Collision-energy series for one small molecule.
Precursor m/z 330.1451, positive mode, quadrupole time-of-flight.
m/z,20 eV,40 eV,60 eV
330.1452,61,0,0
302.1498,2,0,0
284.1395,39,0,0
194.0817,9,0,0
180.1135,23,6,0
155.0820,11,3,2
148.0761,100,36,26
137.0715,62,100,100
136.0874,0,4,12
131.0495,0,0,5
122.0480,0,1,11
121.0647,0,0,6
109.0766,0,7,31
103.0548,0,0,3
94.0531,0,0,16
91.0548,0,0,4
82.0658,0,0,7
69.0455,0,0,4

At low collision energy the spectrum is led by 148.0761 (C9H10NO+); at high energy, 137.0715 (C7H9N2O+) takes over.
Which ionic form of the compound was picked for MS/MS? [M+H]+. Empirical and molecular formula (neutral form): C17H19N3O4. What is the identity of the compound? 4-[2-(propan-2-yl)-1H-imidazole-4-carbonyl]-2,3,4,5-tetrahydro-1,4-benzoxazepine-5-carboxylic acid. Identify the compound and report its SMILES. CC(C)c1nc(C(=O)N2CCOc3ccccc3C2C(=O)O)c[nH]1.
